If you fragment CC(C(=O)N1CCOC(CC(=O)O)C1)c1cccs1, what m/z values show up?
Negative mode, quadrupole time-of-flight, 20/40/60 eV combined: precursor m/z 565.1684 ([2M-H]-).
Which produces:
large (30-100%): 282.0807 [C13H16NO4S-] | medium (5-30%): 111.0270 [C6H7S-],144.0679 [C6H10NO3-],155.0157,198.0568
